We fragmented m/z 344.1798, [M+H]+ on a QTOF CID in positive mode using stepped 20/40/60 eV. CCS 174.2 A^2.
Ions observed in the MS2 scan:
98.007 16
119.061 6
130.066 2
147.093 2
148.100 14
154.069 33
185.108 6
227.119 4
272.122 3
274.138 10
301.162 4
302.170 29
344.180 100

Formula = C19H25N3OS
Smiles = CC(=O)N1CCCN(Cc2csc(C(C)(C)C)n2)c2ccccc21
